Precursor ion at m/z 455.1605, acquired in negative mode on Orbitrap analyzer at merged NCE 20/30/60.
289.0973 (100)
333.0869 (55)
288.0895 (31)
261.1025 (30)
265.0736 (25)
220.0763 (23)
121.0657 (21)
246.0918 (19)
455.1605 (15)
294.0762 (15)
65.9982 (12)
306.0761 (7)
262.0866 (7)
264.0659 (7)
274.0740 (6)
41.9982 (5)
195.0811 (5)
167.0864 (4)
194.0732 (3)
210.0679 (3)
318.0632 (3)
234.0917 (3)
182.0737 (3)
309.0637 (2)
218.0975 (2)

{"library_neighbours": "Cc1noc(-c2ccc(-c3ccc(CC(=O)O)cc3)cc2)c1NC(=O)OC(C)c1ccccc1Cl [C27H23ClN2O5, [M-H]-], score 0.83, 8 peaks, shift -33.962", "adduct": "[M-H]-", "neutral_mass": "456.1685", "candidate_formulas": "C23H28F3O4P (+0.1 ppm), C27H24N2O5 (-1.6 ppm), C27H30ClFOS (-2.7 ppm), C20H29F5N2S2 (-3.2 ppm), C15H27F2N6O6P (-4.4 ppm); 126 CHNOPSFCl formulas within 5 ppm", "formula": "C27H24N2O5", "class": "Benzenoids > Benzene and substituted derivatives > Biphenyls and derivatives", "groups": "carboxylic acid; carbamate; benzene ring", "smiles": "Cc1noc(-c2ccc(-c3ccc(CC(=O)O)cc3)cc2)c1NC(=O)OC(C)c1ccccc1"}
